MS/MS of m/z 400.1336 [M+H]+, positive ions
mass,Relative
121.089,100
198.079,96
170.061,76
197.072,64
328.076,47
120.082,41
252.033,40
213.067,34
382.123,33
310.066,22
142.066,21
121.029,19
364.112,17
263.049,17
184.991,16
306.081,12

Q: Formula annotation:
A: C20H21N3O4S
Q: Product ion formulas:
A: 382.123 C20H20N3O3S+; 364.112 C20H18N3O2S+; 328.076 C16H14N3O3S+; 310.066 C16H12N3O2S+; 306.081 C15H16NO4S+; 197.072 C12H9N2O+; 121.089 C8H11N+; 120.082 C8H10N+
Q: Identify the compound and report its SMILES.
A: O=C(Nc1ccccn1)c1cccc(S(=O)(=O)N2CC3CC4CC3C2C4O)c1
Q: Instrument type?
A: Bruker timsTOF Pro 2
Q: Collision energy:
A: 40 eV
Q: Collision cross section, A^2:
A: 190.8
